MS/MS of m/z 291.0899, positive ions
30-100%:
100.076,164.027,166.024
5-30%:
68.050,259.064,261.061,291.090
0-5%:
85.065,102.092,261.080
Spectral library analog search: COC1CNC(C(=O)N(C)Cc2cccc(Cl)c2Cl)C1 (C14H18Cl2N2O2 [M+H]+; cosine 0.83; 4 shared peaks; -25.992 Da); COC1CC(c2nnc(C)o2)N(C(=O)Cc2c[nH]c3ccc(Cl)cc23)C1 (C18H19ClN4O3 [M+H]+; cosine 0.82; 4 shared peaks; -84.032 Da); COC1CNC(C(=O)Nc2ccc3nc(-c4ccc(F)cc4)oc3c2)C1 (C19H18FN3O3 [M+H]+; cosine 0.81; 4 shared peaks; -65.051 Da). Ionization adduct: [M+H]+. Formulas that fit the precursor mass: C15H15ClN2O2 (+1.4 ppm), C13H14N4O2S (-3.9 ppm), C9H16F2O8 (+4.5 ppm), C8H11F5N4O2 (+8.3 ppm); 52 CHNOPSFCl formulas within 10 ppm. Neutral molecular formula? C15H15ClN2O2. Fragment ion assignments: 259.064 C14H12ClN2O+; 164.027 C9H7ClN+; 100.076 C5H10NO+. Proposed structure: C(OC)C(C#C)NC(=O)Cc1c[nH]c2cccc(Cl)c12. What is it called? 2-(4-chloro-1H-indol-3-yl)-N-(1-methoxybut-3-yn-2-yl)acetamide. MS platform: Bruker timsTOF Pro 2. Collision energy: 20 eV. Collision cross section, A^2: 159.2.
